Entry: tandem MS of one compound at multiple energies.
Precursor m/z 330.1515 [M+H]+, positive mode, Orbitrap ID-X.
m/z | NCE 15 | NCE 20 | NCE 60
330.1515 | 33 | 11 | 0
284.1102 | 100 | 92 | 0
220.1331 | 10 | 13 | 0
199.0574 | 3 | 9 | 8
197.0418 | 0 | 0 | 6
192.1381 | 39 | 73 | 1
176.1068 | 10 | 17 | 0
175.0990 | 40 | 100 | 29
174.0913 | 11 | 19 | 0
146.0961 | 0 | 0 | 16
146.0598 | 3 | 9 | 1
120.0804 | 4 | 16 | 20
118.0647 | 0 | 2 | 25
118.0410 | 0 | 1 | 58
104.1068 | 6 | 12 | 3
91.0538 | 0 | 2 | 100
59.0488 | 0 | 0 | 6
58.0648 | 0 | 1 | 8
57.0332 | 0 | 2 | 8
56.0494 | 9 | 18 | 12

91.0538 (C7H7+) becomes the base peak at high energy, while 284.1102 (C17H18NOS+) holds that role at low energy.
Q: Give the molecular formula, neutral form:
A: C19H23NO2S
Q: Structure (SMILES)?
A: CCOCCCNC(=O)C(Sc1ccccc1)c1ccccc1
